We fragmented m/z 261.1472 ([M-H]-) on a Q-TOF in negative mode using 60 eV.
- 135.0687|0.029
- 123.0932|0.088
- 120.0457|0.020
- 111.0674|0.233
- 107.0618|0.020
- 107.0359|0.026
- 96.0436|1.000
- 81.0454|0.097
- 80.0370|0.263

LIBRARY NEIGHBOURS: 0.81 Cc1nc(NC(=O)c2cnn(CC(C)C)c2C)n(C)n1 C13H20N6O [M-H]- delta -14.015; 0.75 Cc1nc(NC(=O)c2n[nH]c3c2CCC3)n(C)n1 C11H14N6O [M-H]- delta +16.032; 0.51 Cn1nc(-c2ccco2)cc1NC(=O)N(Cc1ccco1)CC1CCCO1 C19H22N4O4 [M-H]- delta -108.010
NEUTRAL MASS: 262.1542
CANDIDATE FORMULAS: C14H21F3O (+0.1 ppm), C12H18N6O (+1.0 ppm), C9H19FN6O2 (-3.3 ppm), C11H23ClN4O (-6.0 ppm), C14H27ClS (+8.7 ppm); 12 CHNOPSFCl formulas within 10 ppm
FORMULA: C12H18N6O
PRECURSOR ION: C12H17N6O-
FRAGMENTS: 111.0674 C4H7N4-, 81.0454 C4H5N2-, 80.0370 C4H4N2-
SMILES: c1(NC(=O)c2cc(CC(C)C)n[nH]2)nc(C)nn1C
